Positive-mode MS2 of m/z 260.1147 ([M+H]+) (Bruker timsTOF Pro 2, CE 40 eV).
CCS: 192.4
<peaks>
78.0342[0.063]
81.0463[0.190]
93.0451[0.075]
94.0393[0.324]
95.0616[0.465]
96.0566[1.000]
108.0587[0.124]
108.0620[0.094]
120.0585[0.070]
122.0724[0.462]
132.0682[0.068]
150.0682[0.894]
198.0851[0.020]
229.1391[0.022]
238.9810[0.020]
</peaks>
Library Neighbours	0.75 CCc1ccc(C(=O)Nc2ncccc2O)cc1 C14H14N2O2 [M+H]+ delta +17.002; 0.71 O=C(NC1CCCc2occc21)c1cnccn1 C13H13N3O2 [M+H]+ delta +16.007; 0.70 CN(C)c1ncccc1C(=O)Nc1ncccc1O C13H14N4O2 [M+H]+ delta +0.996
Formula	C12H13N5O2
Precursor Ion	C12H14N5O2+
Fragments	122.0724 C6H8N3+, 96.0566 C4H6N3+, 95.0616 C5H7N2+
Smiles	O=C1CC(c2nc(C3CC3)no2)CN1c1cn[nH]c1
Name	4-(3-cyclopropyl-1,2,4-oxadiazol-5-yl)-1-(1H-pyrazol-4-yl)pyrrolidin-2-one
